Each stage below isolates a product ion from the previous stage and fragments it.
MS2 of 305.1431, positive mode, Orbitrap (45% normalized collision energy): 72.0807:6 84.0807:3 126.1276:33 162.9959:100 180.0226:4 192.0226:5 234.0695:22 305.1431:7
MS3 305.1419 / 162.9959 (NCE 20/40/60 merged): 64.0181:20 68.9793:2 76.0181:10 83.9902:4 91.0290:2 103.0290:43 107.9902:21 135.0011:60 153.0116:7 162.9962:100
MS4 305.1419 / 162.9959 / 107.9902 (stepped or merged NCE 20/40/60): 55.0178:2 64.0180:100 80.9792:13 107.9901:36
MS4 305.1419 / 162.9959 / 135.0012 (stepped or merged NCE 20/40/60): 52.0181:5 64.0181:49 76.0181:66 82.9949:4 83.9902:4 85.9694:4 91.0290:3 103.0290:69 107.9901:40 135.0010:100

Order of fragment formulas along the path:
C15H21N4OS+, minus C8H18N2 gives C7H3N2OS+, minus C2HNO gives C5H2NS+
C15H21N4OS+, minus C8H18N2 gives C7H3N2OS+, minus CO gives C6H3N2S+
- So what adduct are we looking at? [M+H]+
- Best-fit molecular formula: C15H20N4OS
- SMILES: O=C(NCCCCN1CCCC1)c1ccc2nsnc2c1
